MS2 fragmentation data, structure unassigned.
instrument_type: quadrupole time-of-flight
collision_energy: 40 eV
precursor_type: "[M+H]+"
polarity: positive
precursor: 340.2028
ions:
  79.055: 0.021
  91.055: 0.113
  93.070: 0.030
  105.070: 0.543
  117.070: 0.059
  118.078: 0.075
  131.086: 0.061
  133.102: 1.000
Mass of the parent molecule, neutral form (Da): 339.1947. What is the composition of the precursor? C20H26N3O2+. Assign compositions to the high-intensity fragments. 133.102 C10H13+, 131.086 C10H11+, 118.078 C9H10+, 105.070 C8H9+, 91.055 C7H7+. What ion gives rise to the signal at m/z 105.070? C8H9+. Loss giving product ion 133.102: C10H13N3O2. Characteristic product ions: 91.055 = benzyl/tropylium. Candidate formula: C20H25N3O2. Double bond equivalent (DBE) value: 10. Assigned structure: CC(C)c1ccc(CN2CCN(C(=O)c3cc[nH]c(=O)c3)CC2)cc1.
